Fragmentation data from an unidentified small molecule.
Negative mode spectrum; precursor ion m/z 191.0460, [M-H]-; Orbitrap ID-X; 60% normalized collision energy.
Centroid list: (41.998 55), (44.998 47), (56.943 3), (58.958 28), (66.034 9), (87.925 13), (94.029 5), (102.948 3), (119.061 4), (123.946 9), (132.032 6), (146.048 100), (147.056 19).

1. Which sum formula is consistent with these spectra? C9H8N2O3
2. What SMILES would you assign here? O=C(O)Cc1ccc2[nH]c(=O)[nH]c2c1
